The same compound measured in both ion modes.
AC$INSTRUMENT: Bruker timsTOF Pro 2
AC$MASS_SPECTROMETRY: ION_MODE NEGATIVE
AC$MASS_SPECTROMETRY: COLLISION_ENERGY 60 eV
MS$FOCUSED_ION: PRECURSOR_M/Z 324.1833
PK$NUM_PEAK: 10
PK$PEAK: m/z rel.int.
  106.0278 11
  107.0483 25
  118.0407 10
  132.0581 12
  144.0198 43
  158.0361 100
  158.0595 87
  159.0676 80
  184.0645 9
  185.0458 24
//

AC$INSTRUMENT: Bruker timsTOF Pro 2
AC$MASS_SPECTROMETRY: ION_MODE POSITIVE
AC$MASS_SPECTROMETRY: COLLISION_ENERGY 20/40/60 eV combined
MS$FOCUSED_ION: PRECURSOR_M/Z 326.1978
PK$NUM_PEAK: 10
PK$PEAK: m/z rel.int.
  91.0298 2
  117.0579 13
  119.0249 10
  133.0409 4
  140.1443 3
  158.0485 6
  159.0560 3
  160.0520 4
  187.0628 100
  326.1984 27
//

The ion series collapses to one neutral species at 325.1906 from 324.1833 as [M-H]-; 325.1905 from 326.1978 as [M+H]+.
Formula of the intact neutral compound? C18H23N5O. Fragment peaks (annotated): from the [M-H]- precursor, 185.0458 C9H5N4O-; 159.0676 C8H7N4-; 132.0581 C7H6N3-; 107.0483 C7H7O-; 106.0278 C6H4NO-. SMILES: CC(C)C1N(C(=O)Nc2ccc(-n3cccn3)nc2)CC12CCC2.
